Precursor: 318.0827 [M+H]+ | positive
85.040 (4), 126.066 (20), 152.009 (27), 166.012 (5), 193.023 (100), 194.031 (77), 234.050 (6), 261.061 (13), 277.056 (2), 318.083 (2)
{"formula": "C14H12FN5OS", "smiles": "CC(=NNc1nc(-c2ccc(F)cc2)cs1)c1nonc1C", "instrument": "Orbitrap ID-X", "collision_energy": "30% (normalized)"}
